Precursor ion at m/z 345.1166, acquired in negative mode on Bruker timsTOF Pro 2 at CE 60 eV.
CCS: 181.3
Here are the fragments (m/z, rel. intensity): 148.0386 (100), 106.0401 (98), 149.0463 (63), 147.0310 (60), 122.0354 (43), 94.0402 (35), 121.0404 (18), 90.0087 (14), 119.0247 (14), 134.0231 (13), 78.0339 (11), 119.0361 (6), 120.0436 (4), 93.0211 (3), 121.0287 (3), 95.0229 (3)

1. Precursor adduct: [M-H]-
2. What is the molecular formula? C17H16F2N4O2
3. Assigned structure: Cc1noc2ncnc(NC3CCCc4cc(OC(F)F)ccc43)c12
